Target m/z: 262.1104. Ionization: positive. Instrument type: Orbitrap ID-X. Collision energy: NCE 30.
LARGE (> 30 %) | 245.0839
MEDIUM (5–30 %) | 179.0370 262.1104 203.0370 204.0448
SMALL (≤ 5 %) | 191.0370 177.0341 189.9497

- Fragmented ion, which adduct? [M+H]+
- Deduce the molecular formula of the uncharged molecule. C14H16ClN3
- Please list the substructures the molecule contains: primary amine, benzene ring, pyridine, aryl chloride
- Canonical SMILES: NC(CNc1ccnc2cc(Cl)ccc12)C1CC1
